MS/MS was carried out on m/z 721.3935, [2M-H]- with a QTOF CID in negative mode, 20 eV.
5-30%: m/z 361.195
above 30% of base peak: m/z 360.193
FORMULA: C19H27N3O4
